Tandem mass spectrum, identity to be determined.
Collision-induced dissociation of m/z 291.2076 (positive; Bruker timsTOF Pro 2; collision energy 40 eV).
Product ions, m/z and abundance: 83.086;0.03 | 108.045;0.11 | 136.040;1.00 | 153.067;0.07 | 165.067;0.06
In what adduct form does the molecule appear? [M+H]+. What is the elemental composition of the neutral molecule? C17H26N2O2. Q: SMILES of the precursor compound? CC(C)CC1CCCCCN1C(=O)c1cc(C2CC2)no1.
